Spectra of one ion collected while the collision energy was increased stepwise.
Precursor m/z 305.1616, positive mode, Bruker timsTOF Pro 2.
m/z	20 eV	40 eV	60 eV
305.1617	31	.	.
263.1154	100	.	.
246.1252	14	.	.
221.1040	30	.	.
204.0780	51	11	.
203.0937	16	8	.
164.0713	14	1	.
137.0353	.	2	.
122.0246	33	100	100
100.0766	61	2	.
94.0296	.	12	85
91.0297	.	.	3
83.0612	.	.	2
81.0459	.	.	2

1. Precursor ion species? [M+H]+
2. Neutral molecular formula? C15H20N4O3
3. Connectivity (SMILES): CC(=O)NC(C)(C)c1noc(-c2cccnc2OC(C)C)n1
